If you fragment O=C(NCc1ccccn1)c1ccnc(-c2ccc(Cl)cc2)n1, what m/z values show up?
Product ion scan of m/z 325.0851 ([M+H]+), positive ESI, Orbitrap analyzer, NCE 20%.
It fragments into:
110.0598 (14) | 135.0551 (3) | 191.0369 (7) | 307.0745 (27) | 325.0848 (100)
